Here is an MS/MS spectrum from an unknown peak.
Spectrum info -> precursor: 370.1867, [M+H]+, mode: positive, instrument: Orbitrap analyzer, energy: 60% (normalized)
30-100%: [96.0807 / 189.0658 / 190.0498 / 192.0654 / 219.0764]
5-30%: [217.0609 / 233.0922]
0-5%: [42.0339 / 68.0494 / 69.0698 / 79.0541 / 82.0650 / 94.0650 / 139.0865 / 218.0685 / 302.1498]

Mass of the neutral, [M+H]+ basis: 370.1867 - 1.0073 = 369.1794 Da
Even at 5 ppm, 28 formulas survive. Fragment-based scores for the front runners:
C14H24ClN9O +0.5 ppm, 100%
C13H24N9O2P +1.0 ppm, 89%
C19H23N5O3 -1.8 ppm, 100%
C14H26F3N5OS -4.3 ppm, 100%
C16H24FN5O4 -4.9 ppm, 98%
Rather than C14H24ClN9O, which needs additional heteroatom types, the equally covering C19H23N5O3 is selected (-1.8 ppm, RDBE 11).
Taking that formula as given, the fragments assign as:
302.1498 C16H20N3O3+, loss of C3H4N2
233.0922 C12H13N2O3+, loss of C7H11N3
219.0764 C11H11N2O3+, loss of C8H13N3
217.0609 C11H9N2O3+, loss of C8H15N3
190.0498 C10H8NO3+, loss of C9H16N4
189.0658 C10H9N2O2+, loss of C9H15N3O
96.0807 C6H10N+, loss of C13H14N4O3
Substructures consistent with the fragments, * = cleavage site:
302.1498 *C1CCCN(Cc2nc3cc(OC)c(OC)cc3c(=O)[nH]2)C1
219.0764 *Cc1nc2cc(OC)c(OC)cc2c(=O)[nH]1
217.0609 *Cc1nc2cc(OC)c(OC)cc2c(=O)[nH]1
96.0807 *CN1CCCC(*)C1
This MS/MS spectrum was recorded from COc1cc2nc(CN3CCCC(n4ccnc4)C3)[nH]c(=O)c2cc1OC, which has the formula C19H23N5O3.
